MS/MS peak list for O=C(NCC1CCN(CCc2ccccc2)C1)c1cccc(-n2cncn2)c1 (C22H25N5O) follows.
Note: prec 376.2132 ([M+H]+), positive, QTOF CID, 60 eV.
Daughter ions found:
{"ions": [[105.0703, 100], [172.0510, 35], [144.0563, 32], [79.0543, 25], [77.0386, 23], [103.0546, 22], [90.0341, 14], [117.0451, 13], [174.0657, 3], [158.0721, 3]]}
Ion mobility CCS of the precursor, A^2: 193.5
